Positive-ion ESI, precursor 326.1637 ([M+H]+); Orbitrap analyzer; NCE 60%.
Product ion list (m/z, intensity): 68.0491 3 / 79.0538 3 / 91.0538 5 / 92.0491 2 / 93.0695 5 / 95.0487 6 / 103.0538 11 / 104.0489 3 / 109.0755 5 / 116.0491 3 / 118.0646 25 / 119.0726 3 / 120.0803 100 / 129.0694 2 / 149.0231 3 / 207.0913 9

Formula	C22H19N3
Smiles	C1(c2ccc(C#N)cc2)N(c2ccccc2)CCN1c1ccccc1
Name	4-(1,3-diphenylimidazolidin-2-yl)benzonitrile
